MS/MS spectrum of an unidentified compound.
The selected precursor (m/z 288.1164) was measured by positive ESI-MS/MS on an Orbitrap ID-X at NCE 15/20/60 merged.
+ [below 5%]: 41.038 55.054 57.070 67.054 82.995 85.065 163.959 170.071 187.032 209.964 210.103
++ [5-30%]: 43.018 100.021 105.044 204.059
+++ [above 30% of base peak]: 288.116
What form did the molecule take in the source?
[M+H]+
So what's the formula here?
C15H17N3OS
Structure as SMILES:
Cc1cc(SCC2CCCO2)nc(-c2ccccn2)n1
